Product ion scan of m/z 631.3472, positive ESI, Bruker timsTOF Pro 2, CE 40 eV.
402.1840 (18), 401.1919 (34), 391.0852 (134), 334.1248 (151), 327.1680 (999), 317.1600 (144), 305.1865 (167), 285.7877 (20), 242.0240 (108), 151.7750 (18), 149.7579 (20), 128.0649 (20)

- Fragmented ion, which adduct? [2M+Na]+
- Which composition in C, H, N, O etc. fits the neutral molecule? C17H24N2O3
- Connectivity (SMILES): CC(NC(=O)CCOc1ccccc1)C(=O)NC1CCCC1
